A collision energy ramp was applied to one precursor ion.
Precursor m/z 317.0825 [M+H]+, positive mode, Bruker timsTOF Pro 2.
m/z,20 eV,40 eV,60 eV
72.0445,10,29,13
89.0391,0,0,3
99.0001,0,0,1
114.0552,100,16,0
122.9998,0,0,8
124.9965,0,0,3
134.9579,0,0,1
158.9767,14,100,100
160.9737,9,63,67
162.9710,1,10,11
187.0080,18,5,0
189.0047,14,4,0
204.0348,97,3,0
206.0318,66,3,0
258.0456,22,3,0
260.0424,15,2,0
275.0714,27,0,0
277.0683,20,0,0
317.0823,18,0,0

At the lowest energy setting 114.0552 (C5H8NO2+) is the base peak; at the highest, 158.9767 (C7H5Cl2+) is.
Fragments	275.0714 C12H17Cl2N2O+, 258.0456 C12H14Cl2NO+, 204.0348 C9H12Cl2N+, 187.0080 C9H9Cl2+, 158.9767 C7H5Cl2+, 114.0552 C5H8NO2+, 72.0445 C3H6NO+
Formula	C14H18Cl2N2O2
Smiles	CC(=O)NCCC(=O)NCC(C)c1c(Cl)cccc1Cl
